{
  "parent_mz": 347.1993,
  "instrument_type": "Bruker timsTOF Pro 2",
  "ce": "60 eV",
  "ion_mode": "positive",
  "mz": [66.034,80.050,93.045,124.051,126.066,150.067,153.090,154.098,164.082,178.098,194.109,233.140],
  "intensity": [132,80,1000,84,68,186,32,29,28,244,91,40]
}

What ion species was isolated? [M+H]+
Formula: C17H23FN6O
Structure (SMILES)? CCn1ccnc(N(C)CC2CC(F)CN2Cc2cncnc2)c1=O
